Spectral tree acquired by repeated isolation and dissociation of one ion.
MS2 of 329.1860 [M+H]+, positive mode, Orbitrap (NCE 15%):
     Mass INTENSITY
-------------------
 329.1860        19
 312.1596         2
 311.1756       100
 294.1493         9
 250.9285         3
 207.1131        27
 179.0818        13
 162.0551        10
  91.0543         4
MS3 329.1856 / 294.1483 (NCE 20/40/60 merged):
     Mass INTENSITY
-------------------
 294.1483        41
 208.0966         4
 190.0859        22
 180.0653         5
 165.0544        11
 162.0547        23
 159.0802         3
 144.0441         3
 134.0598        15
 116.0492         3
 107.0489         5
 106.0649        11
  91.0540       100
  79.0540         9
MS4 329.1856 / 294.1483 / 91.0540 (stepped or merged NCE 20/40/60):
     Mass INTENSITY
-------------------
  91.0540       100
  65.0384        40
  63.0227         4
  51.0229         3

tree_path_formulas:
C19H25N2O3+, minus H5NO gives C19H20NO2+, minus C12H13NO2 gives C7H7+
- Elemental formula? C19H24N2O3
- Proposed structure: CC(CCc1ccccc1)NCC(O)c1ccc(O)c(C(N)=O)c1
- Name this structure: labetalol
